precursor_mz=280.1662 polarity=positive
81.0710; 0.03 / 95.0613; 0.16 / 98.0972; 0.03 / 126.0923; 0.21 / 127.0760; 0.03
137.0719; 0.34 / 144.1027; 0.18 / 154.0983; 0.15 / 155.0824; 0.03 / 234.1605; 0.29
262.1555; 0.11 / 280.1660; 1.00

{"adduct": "[M+H]+", "formula": "C14H21N3O3", "fragments": "262.1555 C14H20N3O2+, 234.1605 C13H20N3O+, 154.0983 C7H12N3O+, 144.1027 C7H14NO2+, 137.0719 C7H9N2O+, 126.0923 C7H12NO+, 98.0972 C6H12N+, 95.0613 C5H7N2+", "neutral_losses": "H2O (water) to 262.1555; CH2O2 (formic acid (or H2O + CO)) to 234.1605", "smiles": "Cn1cc(CCC(=O)NC2CCC(C(=O)O)CC2)cn1", "instrument": "Bruker timsTOF Pro 2", "collision_energy": "20 eV", "ccs": "178.4"}
